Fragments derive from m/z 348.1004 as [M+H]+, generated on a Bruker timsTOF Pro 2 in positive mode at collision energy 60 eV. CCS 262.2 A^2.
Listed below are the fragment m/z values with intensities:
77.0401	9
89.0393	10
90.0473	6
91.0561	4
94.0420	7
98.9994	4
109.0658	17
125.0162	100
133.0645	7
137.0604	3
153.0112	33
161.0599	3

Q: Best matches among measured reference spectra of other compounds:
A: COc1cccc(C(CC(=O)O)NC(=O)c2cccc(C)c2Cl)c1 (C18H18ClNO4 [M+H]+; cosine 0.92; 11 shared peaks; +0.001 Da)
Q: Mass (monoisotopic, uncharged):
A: 347.0924
Q: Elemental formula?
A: C18H18ClNO4
Q: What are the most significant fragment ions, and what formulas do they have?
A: 153.0112 C8H6ClO+, 125.0162 C7H6Cl+, 109.0658 C7H9O+, 89.0393 C7H5+, 77.0401 C6H5+
Q: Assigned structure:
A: COc1cccc(C(CC(=O)O)NC(=O)c2ccc(Cl)cc2C)c1
